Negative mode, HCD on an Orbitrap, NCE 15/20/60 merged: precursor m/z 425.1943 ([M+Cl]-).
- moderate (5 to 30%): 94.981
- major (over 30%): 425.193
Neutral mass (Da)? 390.2254. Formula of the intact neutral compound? C19H34O8.
